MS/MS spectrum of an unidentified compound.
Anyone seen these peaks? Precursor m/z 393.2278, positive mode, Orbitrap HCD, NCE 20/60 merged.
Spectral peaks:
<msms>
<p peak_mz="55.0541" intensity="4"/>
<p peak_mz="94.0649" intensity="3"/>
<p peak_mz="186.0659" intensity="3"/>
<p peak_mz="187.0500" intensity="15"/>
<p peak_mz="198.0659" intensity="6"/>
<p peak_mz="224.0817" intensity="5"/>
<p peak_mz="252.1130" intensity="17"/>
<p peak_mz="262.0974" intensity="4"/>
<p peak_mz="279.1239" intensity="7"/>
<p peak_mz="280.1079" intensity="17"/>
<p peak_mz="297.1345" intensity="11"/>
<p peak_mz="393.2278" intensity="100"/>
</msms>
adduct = [M+H]+
formula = C23H28N4O2
groups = amide; benzene ring; piperidine; furan; pyrimidine
smiles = O=C(NC1CCCCCC1)C1CCCN(c2ncnc3c2oc2ccccc23)C1
